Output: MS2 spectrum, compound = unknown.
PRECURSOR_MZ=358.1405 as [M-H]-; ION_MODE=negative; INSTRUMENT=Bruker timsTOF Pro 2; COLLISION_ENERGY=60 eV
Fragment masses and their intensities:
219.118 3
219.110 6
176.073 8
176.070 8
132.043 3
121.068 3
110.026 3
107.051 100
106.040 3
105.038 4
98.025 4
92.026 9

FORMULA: C18H21N3O5
SMILES: C1CC(=O)N(CC(=O)N2CCN(C(=O)c3ccc(C)cc3O)CC2)C1=O
